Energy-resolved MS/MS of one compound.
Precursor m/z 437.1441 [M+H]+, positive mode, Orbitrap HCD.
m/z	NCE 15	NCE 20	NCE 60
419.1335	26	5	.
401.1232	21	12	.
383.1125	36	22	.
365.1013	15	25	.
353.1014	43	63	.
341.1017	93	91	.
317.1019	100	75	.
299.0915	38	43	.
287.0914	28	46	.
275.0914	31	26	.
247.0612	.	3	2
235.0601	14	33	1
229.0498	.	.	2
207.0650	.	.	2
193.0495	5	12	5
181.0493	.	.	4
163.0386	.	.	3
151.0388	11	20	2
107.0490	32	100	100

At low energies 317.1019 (C17H17O6+) dominates the spectrum; 107.0490 (C7H7O+) does so at high energies.
Assign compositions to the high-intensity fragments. 419.1335 C21H23O9+, 401.1232 C21H21O8+, 383.1125 C21H19O7+, 365.1013 C21H17O6+, 353.1014 C20H17O6+, 341.1017 C19H17O6+, 317.1019 C17H17O6+, 299.0915 C17H15O5+. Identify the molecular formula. C21H24O10. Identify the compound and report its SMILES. O=C(CCc1ccc(O)cc1)c1c(O)cc(O)c(C2OC(CO)C(O)C(O)C2O)c1O. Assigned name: Nothofagin.
